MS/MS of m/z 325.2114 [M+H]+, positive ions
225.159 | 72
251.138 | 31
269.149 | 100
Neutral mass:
324.2049
Anyone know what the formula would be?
C17H28N2O4
Top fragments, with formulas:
269.149 C13H21N2O4+; 251.138 C13H19N2O3+; 225.159 C12H21N2O2+
Proposed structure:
CC(C)(C)OC(=O)N1CCCC(C(=O)N2CC3COCC3C2)C1
Which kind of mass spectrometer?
Orbitrap ID-X
Energy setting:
NCE 20
